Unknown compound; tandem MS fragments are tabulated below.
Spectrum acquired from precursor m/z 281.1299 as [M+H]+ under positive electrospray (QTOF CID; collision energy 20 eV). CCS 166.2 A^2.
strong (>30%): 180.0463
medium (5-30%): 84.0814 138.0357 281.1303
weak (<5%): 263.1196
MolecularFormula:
C14H17FN2O3
What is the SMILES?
CC(=O)Nc1ccc(C(=O)N2CCCC2CO)cc1F
